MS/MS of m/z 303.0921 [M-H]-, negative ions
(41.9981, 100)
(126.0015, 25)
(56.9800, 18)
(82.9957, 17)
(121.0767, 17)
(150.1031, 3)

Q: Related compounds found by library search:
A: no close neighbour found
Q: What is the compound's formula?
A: C14H16N4O2S
Q: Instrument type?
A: Orbitrap ID-X
Q: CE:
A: NCE 60%
